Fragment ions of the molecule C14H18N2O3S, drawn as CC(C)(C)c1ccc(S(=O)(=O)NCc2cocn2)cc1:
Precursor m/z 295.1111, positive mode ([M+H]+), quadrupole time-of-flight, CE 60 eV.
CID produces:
[91.0549,100]; [105.0706,89]; [117.0705,41]; [115.0551,32]; [77.0393,31]; [79.0546,25];
[103.0551,22]; [131.0857,11]; [133.1026,8]; [93.0708,6]; [161.1083,5]; [82.0297,4];
[107.0864,3]; [129.0698,3]; [198.0918,3]; [138.0134,2]
Ion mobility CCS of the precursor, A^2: 174.0
